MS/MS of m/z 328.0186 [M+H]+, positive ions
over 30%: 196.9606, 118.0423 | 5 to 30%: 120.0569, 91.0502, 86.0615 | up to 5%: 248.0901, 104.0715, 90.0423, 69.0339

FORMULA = C13H14BrNO4
FRAGMENTS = 196.9606 C8H6BrO+, 120.0569 C8H8O+, 118.0423 C8H6O+, 104.0715 C4H10NO2+, 86.0615 C4H8NO+
SMILES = c12ccc(Br)cc1C(C(=O)NC1COCC1O)CO2
INSTRUMENT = Bruker timsTOF Pro 2
COLLISION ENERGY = 40 eV
CCS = 164.4
